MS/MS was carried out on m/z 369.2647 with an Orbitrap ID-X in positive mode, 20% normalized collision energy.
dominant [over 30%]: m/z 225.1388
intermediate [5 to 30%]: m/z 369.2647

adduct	[M+H]+
formula	C22H32N4O
fragments	225.1388 C15H17N2+
smiles	OC(CNCc1cc2ccccc2nc1N1CCCCC1)CN1CCCC1
